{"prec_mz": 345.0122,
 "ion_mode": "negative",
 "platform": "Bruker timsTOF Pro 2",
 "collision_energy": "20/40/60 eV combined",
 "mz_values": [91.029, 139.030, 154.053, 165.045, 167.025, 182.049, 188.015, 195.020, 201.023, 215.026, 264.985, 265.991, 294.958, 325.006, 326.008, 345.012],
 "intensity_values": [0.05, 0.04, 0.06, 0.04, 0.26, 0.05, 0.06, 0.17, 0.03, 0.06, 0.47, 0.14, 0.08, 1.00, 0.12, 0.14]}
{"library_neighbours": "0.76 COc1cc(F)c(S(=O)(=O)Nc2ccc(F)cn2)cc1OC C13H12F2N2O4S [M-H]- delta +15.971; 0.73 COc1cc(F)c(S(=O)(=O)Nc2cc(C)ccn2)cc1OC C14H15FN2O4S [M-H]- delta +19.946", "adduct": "[M-H]-", "formula": "C13H12ClFN2O4S", "fragments": "325.006 C13H10ClN2O4S-; 294.958 C11H4ClN2O4S-; 264.985 C11H6ClN2O2S-; 201.023 C8H9O4S-; 91.029 C5H3N2-", "rdbe": "8", "smiles": "COc1cc(F)c(S(=O)(=O)Nc2ncccc2Cl)cc1OC", "name": "N-(3-chloropyridin-2-yl)-2-fluoro-4,5-dimethoxybenzene-1-sulfonamide"}
